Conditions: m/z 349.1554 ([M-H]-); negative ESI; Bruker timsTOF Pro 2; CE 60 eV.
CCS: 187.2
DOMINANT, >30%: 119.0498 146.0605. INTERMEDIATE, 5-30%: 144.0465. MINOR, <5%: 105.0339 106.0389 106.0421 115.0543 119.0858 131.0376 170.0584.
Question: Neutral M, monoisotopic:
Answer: 350.1630
Question: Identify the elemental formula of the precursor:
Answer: C21H21N2O3-
Question: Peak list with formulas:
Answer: 146.0605 C9H8NO-; 144.0465 C9H6NO-; 131.0376 C8H5NO-; 119.0498 C8H7O-
Question: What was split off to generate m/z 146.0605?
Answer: C12H13NO2
Question: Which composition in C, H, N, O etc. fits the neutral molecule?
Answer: C21H22N2O3
Question: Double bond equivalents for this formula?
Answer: 12
Question: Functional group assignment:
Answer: amide, methoxy, benzene ring
Question: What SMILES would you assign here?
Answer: c1ccc(OC)c2c1CCN(C(=O)c1cccc(C(=O)NC3CC3)c1)C2
Question: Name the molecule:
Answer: N-cyclopropyl-3-(8-methoxy-1,2,3,4-tetrahydroisoquinoline-2-carbonyl)benzamide
